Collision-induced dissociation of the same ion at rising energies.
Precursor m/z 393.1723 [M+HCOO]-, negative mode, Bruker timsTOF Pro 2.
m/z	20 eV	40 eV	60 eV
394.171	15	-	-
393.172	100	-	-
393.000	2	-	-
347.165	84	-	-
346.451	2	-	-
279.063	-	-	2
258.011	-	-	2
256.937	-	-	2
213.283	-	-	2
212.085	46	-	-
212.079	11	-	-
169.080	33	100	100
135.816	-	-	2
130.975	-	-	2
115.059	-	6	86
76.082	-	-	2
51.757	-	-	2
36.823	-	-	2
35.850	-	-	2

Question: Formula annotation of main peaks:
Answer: 347.165 C16H23N6OS-; 212.085 C9H14N3OS-; 169.080 C8H13N2S-
Question: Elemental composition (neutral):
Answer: C16H24N6OS
Question: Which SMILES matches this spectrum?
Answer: CC(C)(C)c1nc(CNC(=O)NCCc2nnc3n2CCC3)cs1
